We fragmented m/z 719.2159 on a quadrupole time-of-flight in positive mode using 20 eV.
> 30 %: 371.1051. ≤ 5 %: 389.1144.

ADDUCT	[2M+Na]+
FORMULA	C17H20N2O4S
